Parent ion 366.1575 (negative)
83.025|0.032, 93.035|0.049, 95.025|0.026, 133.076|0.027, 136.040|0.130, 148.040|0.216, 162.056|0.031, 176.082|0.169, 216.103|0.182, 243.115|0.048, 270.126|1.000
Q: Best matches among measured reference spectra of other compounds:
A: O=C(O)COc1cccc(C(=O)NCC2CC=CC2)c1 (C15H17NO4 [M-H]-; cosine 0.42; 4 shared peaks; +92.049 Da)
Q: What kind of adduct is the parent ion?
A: [M-H]-
Q: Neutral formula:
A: C19H21N5O3
Q: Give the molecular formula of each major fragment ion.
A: 270.126 C15H16N3O2-, 216.103 C13H14NO2-, 176.082 C9H10N3O-, 162.056 C9H8NO2-, 148.040 C8H6NO2-, 136.040 C7H6NO2-, 93.035 C6H5O-, 83.025 C3H3N2O-
Q: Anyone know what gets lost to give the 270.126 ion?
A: C4H4N2O
Q: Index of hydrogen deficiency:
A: 12
Q: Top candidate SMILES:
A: Cc1nc(COc2cccc(C(=O)N3CCCCC3c3cn[nH]c3)c2)no1
Q: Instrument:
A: Bruker timsTOF Pro 2
Q: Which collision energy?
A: 40 eV
Q: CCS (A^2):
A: 183.8
